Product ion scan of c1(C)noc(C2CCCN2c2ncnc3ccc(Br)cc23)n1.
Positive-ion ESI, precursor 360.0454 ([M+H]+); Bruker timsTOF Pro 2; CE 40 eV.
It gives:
197.096 10
206.956 7 C8H4BrN2+
207.964 7 C8H5BrN2+
208.971 7 C8H6BrN2+
221.979 15
235.982 13 C9H7BrN3+
246.987 11 C11H8BrN2+
247.983 42 C10H7BrN3+
248.991 55
249.962 7
258.988 10 C12H8BrN2+
262.994 53
276.014 100 C12H11BrN3+
303.024 3
304.008 7
319.020 3
360.046 16 C15H15BrN5O+
Ion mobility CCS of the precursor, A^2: 170.4
